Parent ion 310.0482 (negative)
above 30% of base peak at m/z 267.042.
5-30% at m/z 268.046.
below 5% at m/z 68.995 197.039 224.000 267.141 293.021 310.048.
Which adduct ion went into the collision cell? [M-H]-
Write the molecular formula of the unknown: C10H12F3N3O3S
The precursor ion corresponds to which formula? C10H11F3N3O3S-
Groups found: sulfone; aniline nitrogen; urea; benzene ring; trifluoromethyl
What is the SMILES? NC(=O)NCCNc1ccccc1S(=O)(=O)C(F)(F)F
Which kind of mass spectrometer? Bruker timsTOF Pro 2
CE: 20 eV
Collision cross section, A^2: 155.6
